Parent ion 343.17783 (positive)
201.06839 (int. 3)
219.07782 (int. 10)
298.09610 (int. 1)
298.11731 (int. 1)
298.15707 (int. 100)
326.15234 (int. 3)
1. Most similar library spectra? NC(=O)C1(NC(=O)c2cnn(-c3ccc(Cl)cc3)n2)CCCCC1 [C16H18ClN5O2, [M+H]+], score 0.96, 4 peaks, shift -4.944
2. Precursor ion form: [M+H]+
3. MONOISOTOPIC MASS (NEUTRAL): 342.1692
4. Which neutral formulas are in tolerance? C15H29ClF2N2S (-0.7 ppm), C16H27N2O4P (-0.8 ppm), C15H31FO3S2 (+2.0 ppm), C9H27N8O2PS (-2.9 ppm), C18H22N4O3 (+4.0 ppm); 23 CHNOPSFCl formulas within 5 ppm
5. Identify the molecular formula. C18H22N4O3
6. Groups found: amide; methoxy; benzene ring; pyrazole
7. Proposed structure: COc1ccc(-n2ccc(C(=O)NC3(C(N)=O)CCCCC3)n2)cc1
8. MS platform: Orbitrap ID-X
9. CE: NCE 20%
